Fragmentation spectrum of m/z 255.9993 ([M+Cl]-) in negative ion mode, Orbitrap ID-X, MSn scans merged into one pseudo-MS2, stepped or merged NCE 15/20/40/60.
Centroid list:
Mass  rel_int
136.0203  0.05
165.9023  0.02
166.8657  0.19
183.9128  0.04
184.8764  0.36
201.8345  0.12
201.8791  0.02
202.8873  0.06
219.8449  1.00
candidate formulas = C14H7NS (-0.1 ppm), C8H6F3NO3 (-0.4 ppm), C5H11Cl2F2N3 (+0.4 ppm), C6H11N3O2S2 (+2.9 ppm), C11H5F2NO2 (+4.8 ppm)
formula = C8H6F3NO3
precursor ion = C8H6ClF3NO3-
smiles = O=C(O)c1cccn(CC(F)(F)F)c1=O
name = 2-Oxo-1-(2,2,2-trifluoroethyl)-1,2-dihydropyridine-3-carboxylic acid
